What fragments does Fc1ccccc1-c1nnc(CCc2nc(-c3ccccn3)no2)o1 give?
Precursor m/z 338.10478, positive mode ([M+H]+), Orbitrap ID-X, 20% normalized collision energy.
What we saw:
mass: [120.05550, 148.05539, 174.06624, 191.06174, 219.05649, 338.10458]
rel_int: [14, 7, 4, 3, 35, 100]
ann: ["C6H6N3+", null, "C9H8N3O+", "C10H8FN2O+", null, "C17H13FN5O2+"]
